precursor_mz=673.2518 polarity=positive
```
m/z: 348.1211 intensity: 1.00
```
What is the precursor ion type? [2M+Na]+. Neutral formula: C19H19NO4. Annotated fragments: 348.1211 C19H19NNaO4+. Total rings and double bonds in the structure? 11. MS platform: Bruker timsTOF Pro 2. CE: 20 eV. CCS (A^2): 243.3.
